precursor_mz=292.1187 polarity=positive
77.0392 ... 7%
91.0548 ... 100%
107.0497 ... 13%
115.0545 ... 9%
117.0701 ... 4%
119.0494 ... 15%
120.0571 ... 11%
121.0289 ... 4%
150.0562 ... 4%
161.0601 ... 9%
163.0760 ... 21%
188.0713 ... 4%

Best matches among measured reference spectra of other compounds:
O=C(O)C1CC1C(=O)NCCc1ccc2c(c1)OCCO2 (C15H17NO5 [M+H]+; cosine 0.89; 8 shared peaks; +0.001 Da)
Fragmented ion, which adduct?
[M+H]+
Neutral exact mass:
291.1107
Chemical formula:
C15H17NO5
Determine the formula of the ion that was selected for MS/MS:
C15H18NO5+
DBE:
8
Functional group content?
carboxylic acid; amide; benzene ring
2D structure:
C1CC1(C(=O)O)C(=O)NCCc1ccc2c(c1)OCCO2
MS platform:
Bruker timsTOF Pro 2
Energy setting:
60 eV
Collision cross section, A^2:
163.0
